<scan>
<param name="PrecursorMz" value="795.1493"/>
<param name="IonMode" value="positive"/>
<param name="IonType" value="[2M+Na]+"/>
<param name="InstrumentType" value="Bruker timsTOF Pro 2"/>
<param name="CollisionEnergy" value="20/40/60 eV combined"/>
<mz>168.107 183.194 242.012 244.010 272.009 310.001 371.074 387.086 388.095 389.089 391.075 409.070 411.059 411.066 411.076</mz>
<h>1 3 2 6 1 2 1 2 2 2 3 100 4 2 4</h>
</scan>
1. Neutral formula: C17H20Cl2N2O4
2. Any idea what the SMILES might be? CCC(CNC(=O)C1CCCN1C(=O)c1cc(Cl)cc(Cl)c1)C(=O)O
